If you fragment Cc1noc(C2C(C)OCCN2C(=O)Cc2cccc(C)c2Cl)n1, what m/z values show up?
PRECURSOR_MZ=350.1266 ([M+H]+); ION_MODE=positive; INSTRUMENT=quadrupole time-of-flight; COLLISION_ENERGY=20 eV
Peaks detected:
350.126 75
266.095 119
184.109 723
139.032 527
100.076 999
CCS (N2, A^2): 177.1
